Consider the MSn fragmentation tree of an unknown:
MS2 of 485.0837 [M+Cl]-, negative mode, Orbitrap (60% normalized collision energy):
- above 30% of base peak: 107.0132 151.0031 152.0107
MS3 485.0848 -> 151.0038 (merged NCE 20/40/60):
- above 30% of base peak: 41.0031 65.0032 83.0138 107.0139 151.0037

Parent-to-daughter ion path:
C21H22ClO11- -(C14H19ClO7)-> C7H3O4-
- Formula: C21H22O11
- Name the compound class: Flavonoid glycosides
- State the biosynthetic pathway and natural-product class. Shikimates and Phenylpropanoids > Flavonoids
- Which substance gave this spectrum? Astilbin
- Compound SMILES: Oc1cc(C2Oc3cc(O)cc(O)c3C(=O)C2OC2OC(C)C(O)C(O)C2O)ccc1O
